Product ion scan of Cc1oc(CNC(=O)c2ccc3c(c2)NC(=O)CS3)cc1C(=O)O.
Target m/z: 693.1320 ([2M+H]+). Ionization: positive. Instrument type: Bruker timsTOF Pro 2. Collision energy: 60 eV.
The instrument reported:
major (30-100%) at m/z 139.041.
moderate (5-30%) at m/z 121.028 [C7H5O2+] / 189.103.
